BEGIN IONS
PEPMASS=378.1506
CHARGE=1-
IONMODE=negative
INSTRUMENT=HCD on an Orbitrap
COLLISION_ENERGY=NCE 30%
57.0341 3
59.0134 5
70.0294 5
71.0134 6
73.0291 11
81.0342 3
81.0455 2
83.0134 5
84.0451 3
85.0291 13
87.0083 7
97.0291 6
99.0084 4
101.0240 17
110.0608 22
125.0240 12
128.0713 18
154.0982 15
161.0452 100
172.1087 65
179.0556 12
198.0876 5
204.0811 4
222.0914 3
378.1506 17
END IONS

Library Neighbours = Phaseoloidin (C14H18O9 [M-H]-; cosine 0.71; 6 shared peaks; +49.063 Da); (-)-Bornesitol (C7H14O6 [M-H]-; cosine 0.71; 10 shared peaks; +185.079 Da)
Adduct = [M-H]-
Candidate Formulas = C16H22FN7OS (-3.1 ppm), C14H25N3O9 (-3.2 ppm), C16H28ClFN3O2P (-3.4 ppm), C18H25F4NOS (-3.8 ppm); 41 CHNOPSFCl formulas within 5 ppm
Formula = C14H25N3O9
Fragments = 172.1087 C7H14N3O2-, 161.0452 C6H9O5-, 154.0982 C7H12N3O-, 128.0713 C6H10NO2-, 125.0240 C6H5O3-, 110.0608 C6H8NO-, 101.0240 C4H5O3-, 85.0291 C4H5O2-
Groups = carboxylic acid, alcohol, primary amine
Smiles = CC1OC(OC2C(O)C(O)C(O)C(O)C2O)C(N)CC1N=C(N)C(=O)O
Name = Kasuminl
Main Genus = Streptomyces
